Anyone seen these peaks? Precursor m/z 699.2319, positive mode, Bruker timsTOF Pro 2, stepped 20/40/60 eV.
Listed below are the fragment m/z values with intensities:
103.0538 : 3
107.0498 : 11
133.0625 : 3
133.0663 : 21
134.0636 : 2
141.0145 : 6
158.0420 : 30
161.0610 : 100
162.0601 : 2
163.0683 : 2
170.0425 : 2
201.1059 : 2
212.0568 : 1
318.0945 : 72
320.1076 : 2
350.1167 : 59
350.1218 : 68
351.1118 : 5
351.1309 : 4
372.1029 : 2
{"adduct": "[2M+H]+", "formula": "C18H17F2NO4", "fragments": "141.0145 C7H3F2O+", "smiles": "COC(=O)C(CNC(=O)c1c(F)cccc1F)Cc1ccc(O)cc1"}
